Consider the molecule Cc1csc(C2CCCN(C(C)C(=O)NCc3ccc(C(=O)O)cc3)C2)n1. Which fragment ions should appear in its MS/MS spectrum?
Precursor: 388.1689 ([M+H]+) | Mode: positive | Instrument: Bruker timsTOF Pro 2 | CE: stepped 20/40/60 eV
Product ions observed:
short [0-5%]: 152.0537 [C8H10NS+]
medium [5-30%]: 96.0816 [C6H10N+] 110.0973 [C7H12N+] 126.0380 [C6H8NS+] 166.0693 [C9H12NS+]
tall [30-100%]: 209.1117 [C11H17N2S+] 388.1701 [C20H26N3O3S+]
